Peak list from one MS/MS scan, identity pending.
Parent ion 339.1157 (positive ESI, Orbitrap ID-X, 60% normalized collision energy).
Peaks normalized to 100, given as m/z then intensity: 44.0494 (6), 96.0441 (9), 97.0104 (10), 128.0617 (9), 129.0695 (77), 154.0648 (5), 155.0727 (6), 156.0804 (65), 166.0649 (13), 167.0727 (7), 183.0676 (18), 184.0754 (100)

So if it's [M+H]+, the molecule itself is 339.1157 - 1.0073 = 338.1084 Da.
Formula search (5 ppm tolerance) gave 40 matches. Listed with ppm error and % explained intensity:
C9H16F2N8O2S -0.2 ppm, 100%
C19H18N2O2S -1.4 ppm, 100%
C12H15FN8OS +3.2 ppm, 100%
Coverage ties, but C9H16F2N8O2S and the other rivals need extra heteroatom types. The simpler C19H18N2O2S is right (-1.4 ppm; RDBE 12).
Reading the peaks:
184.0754 C12H10NO+, loss of C7H9NOS
183.0676 C12H9NO+, loss of C7H10NOS
166.0649 C12H8N+, loss of C7H11NO2S
156.0804 C11H10N+, loss of C8H9NO2S
97.0104 C5H5S+, loss of C14H14N2O2
Conclusion: N-METHYL-N-[(2-PHENOXYPYRIDIN-3-YL)METHYL]-2-(THIOPHEN-2-YL)ACETAMIDE, C19H18N2O2S, CN(Cc1cccnc1Oc1ccccc1)C(=O)Cc1cccs1.
